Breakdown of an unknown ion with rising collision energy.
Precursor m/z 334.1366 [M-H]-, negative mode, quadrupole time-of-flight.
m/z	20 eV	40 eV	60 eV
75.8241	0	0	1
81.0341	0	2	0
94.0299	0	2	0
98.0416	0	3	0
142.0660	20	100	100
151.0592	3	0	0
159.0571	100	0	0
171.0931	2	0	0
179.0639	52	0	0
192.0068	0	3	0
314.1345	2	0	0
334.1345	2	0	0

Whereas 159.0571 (C6H8FN2O2-) is the most intense fragment under gentle conditions, 142.0660 (C10H8N-) prevails under harsh ones.
1. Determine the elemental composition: C17H19F2N3O2
2. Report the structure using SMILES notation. O=C(NCCc1ccc2ccccc2n1)N1CC(F)(F)CC1CO
